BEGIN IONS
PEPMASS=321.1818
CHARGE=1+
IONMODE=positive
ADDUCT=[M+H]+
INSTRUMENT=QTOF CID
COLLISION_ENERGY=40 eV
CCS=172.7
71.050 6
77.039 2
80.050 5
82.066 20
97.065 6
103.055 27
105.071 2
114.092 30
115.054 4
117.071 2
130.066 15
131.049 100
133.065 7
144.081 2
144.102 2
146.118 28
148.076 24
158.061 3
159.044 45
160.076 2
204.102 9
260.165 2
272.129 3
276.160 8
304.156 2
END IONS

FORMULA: C17H24N2O4
SMILES: COCC1CC(OC)CN1C(=O)CCc1ccccc1C(N)=O
